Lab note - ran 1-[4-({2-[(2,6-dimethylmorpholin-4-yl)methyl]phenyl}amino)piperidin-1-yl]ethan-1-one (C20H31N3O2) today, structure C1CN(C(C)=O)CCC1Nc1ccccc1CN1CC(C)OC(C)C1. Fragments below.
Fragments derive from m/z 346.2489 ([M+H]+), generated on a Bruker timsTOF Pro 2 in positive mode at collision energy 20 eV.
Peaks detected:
(124.0766 5%)(C7H10NO+) (146.0969 31%)(C10H12N+) (172.1126 58%)(C12H14N+) (213.1392 3%)(C14H17N2+)
(231.1497 100%)(C14H19N2O+) (346.2491 8%)(C20H32N3O2+)
Collision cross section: 180.1
